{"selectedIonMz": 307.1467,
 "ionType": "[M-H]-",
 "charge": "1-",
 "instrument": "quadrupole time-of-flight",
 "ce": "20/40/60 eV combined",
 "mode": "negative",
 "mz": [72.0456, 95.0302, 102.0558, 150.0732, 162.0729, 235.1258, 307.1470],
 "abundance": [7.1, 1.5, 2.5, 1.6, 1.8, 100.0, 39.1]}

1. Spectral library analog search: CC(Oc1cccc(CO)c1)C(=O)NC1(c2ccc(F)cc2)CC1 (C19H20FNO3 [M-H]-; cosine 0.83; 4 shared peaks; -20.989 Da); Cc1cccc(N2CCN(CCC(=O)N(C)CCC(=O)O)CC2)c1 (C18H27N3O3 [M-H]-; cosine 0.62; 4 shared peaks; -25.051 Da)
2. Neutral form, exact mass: 308.1536
3. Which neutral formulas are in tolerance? C16H21FN2O3 (+1.2 ppm), C12H20N8S (+2.6 ppm), C11H25ClN6S (-3.3 ppm), C14H21ClN6 (+7.6 ppm); 27 CHNOPSFCl formulas within 10 ppm
4. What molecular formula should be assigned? C16H21FN2O3
5. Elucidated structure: CN(CCC(=O)O)C(=O)C1CCCN1Cc1ccc(F)cc1
